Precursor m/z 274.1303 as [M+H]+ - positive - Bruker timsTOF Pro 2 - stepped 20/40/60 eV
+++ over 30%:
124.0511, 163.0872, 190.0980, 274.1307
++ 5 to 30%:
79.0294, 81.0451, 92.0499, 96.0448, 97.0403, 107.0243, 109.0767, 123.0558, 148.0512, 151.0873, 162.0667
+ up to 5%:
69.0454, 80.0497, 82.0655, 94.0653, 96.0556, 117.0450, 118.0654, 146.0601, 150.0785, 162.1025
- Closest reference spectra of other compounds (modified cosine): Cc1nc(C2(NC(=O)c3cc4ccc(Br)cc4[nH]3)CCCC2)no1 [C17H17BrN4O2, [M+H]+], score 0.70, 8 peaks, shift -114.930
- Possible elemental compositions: C13H15N5O2 (+1.6 ppm), C10H16FN5O3 (-2.5 ppm), C12H20ClN3O2 (-5.1 ppm), C7H17F2N5O4 (-6.7 ppm), C7H20ClN5O4 (+9.7 ppm); 18 CHNOPSFCl formulas within 10 ppm
- What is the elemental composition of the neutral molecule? C13H15N5O2
- Annotate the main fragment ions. 190.0980 C10H12N3O+, 151.0873 C8H11N2O+, 124.0511 C5H6N3O+, 109.0767 C6H9N2+, 107.0243 C5H3N2O+
- Structural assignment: Cc1nc(C(C)(NC(=O)c2cncnc2)C2CC2)no1
